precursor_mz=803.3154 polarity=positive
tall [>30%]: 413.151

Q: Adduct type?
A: [2M+Na]+
Q: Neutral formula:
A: C20H26N2O4S
Q: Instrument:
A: Bruker timsTOF Pro 2
Q: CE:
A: 40 eV
Q: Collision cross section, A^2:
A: 279.9
